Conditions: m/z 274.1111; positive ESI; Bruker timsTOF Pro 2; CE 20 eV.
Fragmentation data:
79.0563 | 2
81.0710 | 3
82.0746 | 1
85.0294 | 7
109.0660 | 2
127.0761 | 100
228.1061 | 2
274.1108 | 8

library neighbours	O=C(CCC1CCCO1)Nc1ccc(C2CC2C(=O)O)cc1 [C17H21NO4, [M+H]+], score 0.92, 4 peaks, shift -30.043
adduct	[M+H]+
candidate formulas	C12H19NO4S (+1.3 ppm), C15H16ClN3 (+2.0 ppm), C10H21F2NOS2 (+2.1 ppm); 23 CHNOPSFCl formulas within 10 ppm
formula	C12H19NO4S
fragments	127.0761 C7H11O2+; 85.0294 C4H5O2+
groups	carboxylic acid; amide; thioether
name	3-[3-(oxolan-2-yl)propanamido]thiolane-3-carboxylic acid
smiles	OC(=O)C1(NC(=O)CCC2CCCO2)CCSC1
